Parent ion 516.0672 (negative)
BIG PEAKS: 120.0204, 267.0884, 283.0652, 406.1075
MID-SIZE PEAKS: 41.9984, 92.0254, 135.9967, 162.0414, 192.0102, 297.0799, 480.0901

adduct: [M+Cl]-
formula: C23H20ClN5O3S
fragments: 480.0901 C23H19ClN5O3S-; 283.0652 C14H11N4OS-; 41.9984 CNO-
groups: amide, methoxy, thioether, benzene ring, pyrimidine, aryl chloride
smiles: COc1ccc(NC(=O)CSc2nc3nccnc3c(=O)n2Cc2ccc(C)cc2)cc1Cl
instrument: Orbitrap ID-X, MSn scans merged into one pseudo-MS2
collision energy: NCE 15/20/40/60 merged
